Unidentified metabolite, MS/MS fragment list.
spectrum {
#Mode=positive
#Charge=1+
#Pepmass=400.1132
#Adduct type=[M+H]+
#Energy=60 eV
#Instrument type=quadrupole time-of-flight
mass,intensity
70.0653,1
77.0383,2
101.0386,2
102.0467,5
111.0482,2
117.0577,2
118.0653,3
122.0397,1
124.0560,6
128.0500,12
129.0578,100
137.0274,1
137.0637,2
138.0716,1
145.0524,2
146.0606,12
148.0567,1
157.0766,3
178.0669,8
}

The [M+H]+ assignment implies a neutral mass of 400.1132 - 1.0073 = 399.1059 Da.
Elemental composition C20H18FN3O3S (+1.6 ppm, RDBE 13), picked from 169 formulas within 10 ppm.
Given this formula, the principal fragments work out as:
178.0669 C10H9FNO+, loss of C10H10N2O2S
146.0606 C9H8NO+, loss of C11H11FN2O2S
129.0578 C9H7N+, loss of C11H12FN2O3S
128.0500 C9H6N+, loss of C11H13FN2O3S
124.0560 C7H7FN+, loss of C13H12N2O3S
118.0653 C8H8N+, loss of C12H11FN2O3S
Fragment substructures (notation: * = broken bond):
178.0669 *C1CCN(c2ccccc2F)C1=O
129.0578 *c1cccc2cnccc12
128.0500 *c1cccc2cnccc12
124.0560 *CN(*)c1ccccc1F
The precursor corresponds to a C20H18FN3O3S species with structure CN(C1CCN(c2ccccc2F)C1=O)S(=O)(=O)c1cccc2cnccc12.
